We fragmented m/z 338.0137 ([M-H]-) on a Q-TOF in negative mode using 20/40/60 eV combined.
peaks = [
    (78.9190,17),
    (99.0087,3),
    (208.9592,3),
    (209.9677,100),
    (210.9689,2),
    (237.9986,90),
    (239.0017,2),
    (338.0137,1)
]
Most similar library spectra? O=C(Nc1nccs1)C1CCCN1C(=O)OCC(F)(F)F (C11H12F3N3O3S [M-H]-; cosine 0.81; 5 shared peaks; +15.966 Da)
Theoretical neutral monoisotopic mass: 339.0219
What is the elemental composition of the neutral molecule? C13H14BrN3O3
Major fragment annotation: 237.9986 C9H9BrN3-, 209.9677 C7H5BrN3-, 78.9190 Br-
Compound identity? 3-[(6-bromo-1-ethyl-1H-1,3-benzodiazol-2-yl)carbamoyl]propanoic acid
Annotated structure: CCn1c(NC(=O)CCC(=O)O)nc2ccc(Br)cc21
